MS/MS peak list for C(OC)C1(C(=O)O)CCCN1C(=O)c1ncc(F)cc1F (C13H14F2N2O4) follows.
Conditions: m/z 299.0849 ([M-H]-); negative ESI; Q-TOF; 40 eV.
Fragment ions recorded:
m/z 113.009 (294) C5HF2N-, 152.015 (224), 157.037 (60) C6H7NO4-, 158.050 (57), 162.038 (113), 170.047 (72) C7H8NO4-, 172.023 (77), 173.050 (72), 173.054 (51) C7H7F2N2O-, 175.067 (336), 177.048 (71), 183.060 (71), 201.047 (390) C11H6FN2O-, 203.062 (347) C11H8FN2O-, 205.077 (91) C11H10FN2O-, 223.070 (999) C11H9F2N2O-.
Ion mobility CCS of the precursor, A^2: 170.0
